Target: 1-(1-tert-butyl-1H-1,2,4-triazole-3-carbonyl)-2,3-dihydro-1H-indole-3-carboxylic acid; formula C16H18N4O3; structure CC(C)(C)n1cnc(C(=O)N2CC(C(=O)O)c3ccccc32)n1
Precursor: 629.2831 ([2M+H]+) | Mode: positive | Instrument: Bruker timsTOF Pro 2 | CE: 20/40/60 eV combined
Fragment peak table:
Large, 30-100%: [213.0773 [C11H9N4O+], 259.0832 [C12H11N4O3+], 315.1461 [C16H19N4O3+]]
Medium, 5-30%: [250.1195]
Small, 0-5%: [144.0459 [C9H6NO+]]
CCS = 241.5
